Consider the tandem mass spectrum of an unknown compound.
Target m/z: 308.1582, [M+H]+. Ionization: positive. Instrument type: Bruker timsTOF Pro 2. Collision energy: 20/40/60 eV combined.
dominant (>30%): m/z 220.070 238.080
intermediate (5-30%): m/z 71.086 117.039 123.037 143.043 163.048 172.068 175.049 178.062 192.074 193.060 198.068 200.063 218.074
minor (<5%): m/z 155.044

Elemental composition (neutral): C13H20F3N3O2. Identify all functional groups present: amide; alcohol; pyrazole; trifluoromethyl. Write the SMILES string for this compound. CCC(C)(C)NC(=O)Cn1cc(CCO)c(C(F)(F)F)n1.
